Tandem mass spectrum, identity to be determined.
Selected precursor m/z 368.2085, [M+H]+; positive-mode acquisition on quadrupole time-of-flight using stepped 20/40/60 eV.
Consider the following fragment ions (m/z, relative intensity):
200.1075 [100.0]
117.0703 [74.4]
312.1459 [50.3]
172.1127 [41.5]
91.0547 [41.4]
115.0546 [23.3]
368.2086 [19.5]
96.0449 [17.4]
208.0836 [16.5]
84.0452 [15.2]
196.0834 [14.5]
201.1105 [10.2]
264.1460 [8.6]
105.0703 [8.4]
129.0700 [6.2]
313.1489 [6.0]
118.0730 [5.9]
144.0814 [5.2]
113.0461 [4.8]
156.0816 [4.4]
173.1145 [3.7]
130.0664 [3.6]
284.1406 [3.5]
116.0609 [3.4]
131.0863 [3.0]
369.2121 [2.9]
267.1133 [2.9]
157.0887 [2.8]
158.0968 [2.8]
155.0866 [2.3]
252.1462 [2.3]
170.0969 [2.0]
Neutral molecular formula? C20H25N5O2
Structure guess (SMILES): c1ccccc1C1CC1N1CC(NC(=O)c2cn(C(C)(C)C)nn2)CC1=O
